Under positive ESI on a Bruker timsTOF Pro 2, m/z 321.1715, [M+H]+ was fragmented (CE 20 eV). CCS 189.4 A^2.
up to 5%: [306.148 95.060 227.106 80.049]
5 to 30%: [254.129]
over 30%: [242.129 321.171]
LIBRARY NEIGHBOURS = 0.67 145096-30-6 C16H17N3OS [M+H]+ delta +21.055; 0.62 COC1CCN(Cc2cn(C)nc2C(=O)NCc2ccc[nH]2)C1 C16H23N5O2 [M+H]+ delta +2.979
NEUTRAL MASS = 320.1637
CANDIDATE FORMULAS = C19H20N4O (+1.6 ppm), C17H25N2O2P (-3.6 ppm), C13H22F2N4O3 (-5.5 ppm), C15H26ClFN2O2 (-7.7 ppm); 31 CHNOPSFCl formulas within 10 ppm
FORMULA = C19H20N4O
FRAGMENTS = 306.148 C18H18N4O+; 254.129 C15H16N3O+; 242.129 C14H16N3O+; 95.060 C5H7N2+
SMILES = CN(C)c1ccc(-c2cncc(C(=O)NCc3ccc[nH]3)c2)cc1
